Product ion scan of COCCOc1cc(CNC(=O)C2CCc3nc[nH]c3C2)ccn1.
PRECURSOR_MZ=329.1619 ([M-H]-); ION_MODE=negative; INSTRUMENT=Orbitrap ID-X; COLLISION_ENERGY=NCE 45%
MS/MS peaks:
mz=93.0452 int=100.0 (C5H5N2-)
mz=119.0608 int=2.4 (C7H7N2-)
mz=121.0764 int=4.3 (C7H9N2-)
mz=177.0662 int=2.1 (C9H9N2O2-)
mz=235.1079 int=6.5 (C12H15N2O3-)
mz=271.1190 int=11.7 (C14H15N4O2-)
mz=297.1344 int=4.1 (C16H17N4O2-)
mz=329.1610 int=9.3 (C17H21N4O3-)
